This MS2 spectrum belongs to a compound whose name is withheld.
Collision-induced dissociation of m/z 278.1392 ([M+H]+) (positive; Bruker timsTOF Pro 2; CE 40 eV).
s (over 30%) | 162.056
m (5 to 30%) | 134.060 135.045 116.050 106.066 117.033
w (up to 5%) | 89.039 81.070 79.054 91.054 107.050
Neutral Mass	277.1314
Precursor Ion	C15H20NO4+
Fragments	162.056 C9H8NO2+; 135.045 C8H7O2+; 134.060 C8H8NO+; 116.050 C8H6N+; 106.066 C7H8N+
Diagnostic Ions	91.054 = benzyl/tropylium
Formula	C15H19NO4
Rdbe	7
Groups	carboxylic acid, amide, benzene ring
Smiles	c1c(CC(=O)NC2(C)CCOCC2)cccc1C(=O)O
